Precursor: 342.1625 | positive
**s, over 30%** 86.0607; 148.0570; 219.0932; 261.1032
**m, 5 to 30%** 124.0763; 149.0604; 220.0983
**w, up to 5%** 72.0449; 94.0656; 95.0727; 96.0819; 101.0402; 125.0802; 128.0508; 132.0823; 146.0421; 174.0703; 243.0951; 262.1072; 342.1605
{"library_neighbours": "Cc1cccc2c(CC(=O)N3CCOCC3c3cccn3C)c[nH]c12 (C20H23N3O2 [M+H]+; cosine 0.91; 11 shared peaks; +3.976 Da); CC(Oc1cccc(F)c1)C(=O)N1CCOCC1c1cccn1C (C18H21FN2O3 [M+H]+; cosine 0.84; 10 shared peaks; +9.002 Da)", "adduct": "[M+H]+", "formula": "C19H20FN3O2", "precursor_ion": "C19H21FN3O2+", "fragments": "261.1032 C14H14FN2O2+; 219.0932 C12H12FN2O+; 148.0570 C9H7FN+; 86.0607 C4H8NO+; 72.0449 C3H6NO+", "smiles": "Cn1cccc1C1COCCN1C(=O)Cc1c[nH]c2cc(F)ccc12", "instrument": "Bruker timsTOF Pro 2", "collision_energy": "stepped 20/40/60 eV", "ccs": "268.9"}
